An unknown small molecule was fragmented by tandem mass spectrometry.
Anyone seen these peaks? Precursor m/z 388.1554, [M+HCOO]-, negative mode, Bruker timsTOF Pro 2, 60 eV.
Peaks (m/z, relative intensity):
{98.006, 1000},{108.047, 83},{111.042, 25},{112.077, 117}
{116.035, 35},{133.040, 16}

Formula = C15H25N3O4S
Rdbe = 5
Smiles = C(O)COC1(CNC(=O)NC(C)c2nc(C)cs2)CCOCC1
